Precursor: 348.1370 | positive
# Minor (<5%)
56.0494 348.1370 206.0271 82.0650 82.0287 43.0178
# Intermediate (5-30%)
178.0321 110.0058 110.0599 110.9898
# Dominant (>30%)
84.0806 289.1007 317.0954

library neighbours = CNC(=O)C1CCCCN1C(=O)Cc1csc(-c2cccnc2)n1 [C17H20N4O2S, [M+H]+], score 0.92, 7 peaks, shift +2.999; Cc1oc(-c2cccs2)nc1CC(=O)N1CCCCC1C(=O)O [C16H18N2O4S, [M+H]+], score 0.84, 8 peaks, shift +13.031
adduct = [M+H]+
neutral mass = 347.1304
formula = C17H21N3O3S
neutral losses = CH5N (methylamine) to 317.0954
smiles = CNC(=O)C1CCCCN1C(=O)Cc1nc(-c2ccsc2)oc1C
instrument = Orbitrap ID-X, MSn scans merged into one pseudo-MS2
collision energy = merged NCE 15/20/40/60
